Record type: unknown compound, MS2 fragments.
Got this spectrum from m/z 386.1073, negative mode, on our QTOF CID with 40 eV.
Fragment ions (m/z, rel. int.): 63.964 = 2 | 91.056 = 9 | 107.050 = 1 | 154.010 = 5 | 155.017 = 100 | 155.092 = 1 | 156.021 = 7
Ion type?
[M-H]-
Write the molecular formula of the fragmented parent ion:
C20H20NO5S-
Interpreted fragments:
155.017 C7H7O2S-, 154.010 C7H6O2S-, 91.056 C7H7-
What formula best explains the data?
C20H21NO5S
Calc. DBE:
11
Functional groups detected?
carboxylic acid; amide; sulfone; benzene ring; pyrrolidine
Annotation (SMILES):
Cc1ccc(S(=O)(=O)Cc2ccc(C(=O)N3CCCC3C(=O)O)cc2)cc1
